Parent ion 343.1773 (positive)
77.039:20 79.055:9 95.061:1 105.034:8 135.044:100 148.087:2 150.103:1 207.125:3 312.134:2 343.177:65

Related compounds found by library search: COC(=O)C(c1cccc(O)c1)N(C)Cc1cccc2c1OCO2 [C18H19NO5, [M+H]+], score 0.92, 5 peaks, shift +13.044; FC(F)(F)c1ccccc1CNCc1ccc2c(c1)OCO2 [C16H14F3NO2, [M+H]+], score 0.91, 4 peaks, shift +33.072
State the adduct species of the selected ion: [M+H]+
Neutral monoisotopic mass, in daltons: 342.1692
Formulas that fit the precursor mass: C18H22N4O3 (+2.4 ppm), C13H28F2N4S2 (-6.8 ppm), C15H23F5N2O (-8.9 ppm); 46 CHNOPSFCl formulas within 10 ppm
Formula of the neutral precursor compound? C18H22N4O3
MS2 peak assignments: 135.044 C8H7O2+; 105.034 C7H5O+; 79.055 C6H7+; 77.039 C6H5+
Precursor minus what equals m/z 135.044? C10H16N4O
Substructure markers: 77.039 = phenyl
Top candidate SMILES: C1C(C(=O)NC)C(c2cnn(C)c2)CN1Cc1cccc2c1OCO2
Which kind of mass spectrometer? Bruker timsTOF Pro 2
CE: stepped 20/40/60 eV
Collision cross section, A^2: 182.2
